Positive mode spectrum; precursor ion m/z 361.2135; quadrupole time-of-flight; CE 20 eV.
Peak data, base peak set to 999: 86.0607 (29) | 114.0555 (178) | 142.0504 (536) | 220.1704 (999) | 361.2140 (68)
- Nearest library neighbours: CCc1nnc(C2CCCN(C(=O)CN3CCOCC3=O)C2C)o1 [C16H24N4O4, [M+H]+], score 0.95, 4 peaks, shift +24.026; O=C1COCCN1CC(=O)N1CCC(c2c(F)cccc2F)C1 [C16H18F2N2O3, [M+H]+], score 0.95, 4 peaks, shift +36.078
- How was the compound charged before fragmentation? [M+H]+
- Formula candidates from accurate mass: C14H30F2N2O6 (-2.7 ppm), C20H28N2O4 (+3.7 ppm), C25H28O2 (-7.5 ppm); 40 CHNOPSFCl formulas within 10 ppm
- From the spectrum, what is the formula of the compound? C20H28N2O4
- Product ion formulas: 220.1704 C14H22NO+, 142.0504 C6H8NO3+, 114.0555 C5H8NO2+
- Which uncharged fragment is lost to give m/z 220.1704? C6H7NO3
- Deduced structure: COc1ccc(CCC2CCN(C(=O)CN3CCOCC3=O)CC2)cc1
